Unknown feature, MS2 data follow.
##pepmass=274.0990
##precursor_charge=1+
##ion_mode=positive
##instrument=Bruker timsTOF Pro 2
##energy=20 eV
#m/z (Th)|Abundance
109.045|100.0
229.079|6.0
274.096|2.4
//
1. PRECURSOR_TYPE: [M+H]+
2. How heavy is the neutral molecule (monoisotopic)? 273.0914
3. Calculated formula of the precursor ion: C14H13FN3O2+
4. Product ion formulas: 229.079 C13H10FN2O+, 109.045 C7H6F+
5. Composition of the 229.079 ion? C13H10FN2O+
6. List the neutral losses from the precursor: CH3NO (formamide (or NH3 + CO)) to 229.079
7. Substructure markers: 109.045 = fluorobenzyl
8. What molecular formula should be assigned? C14H12FN3O2
9. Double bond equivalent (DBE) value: 10
10. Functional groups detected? amide, benzene ring, pyridine, aryl fluoride
11. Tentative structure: NC(=O)c1ccc(C(=O)NCc2ccc(F)cc2)nc1
12. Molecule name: N2-[(4-fluorophenyl)methyl]pyridine-2,5-dicarboxamide
